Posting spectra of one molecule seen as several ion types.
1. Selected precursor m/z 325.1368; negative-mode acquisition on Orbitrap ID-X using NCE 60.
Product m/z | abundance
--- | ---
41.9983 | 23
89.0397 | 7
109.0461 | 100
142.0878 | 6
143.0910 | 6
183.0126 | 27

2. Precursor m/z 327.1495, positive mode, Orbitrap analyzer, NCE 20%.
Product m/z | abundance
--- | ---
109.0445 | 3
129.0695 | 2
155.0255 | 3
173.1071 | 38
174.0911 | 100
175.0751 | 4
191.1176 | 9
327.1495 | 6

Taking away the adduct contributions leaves 326.1441 from 325.1368 as [M-H]-; 326.1422 from 327.1495 as [M+H]+.
{"formula": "C19H19FN2O2", "fragments": "from the [M+H]+ precursor, 191.1176 C11H15N2O+, 174.0911 C11H12NO+, 173.1071 C11H13N2+", "smiles": "O=C(Cc1cccc(F)c1)NC1CCC(=O)NC1c1ccccc1"}
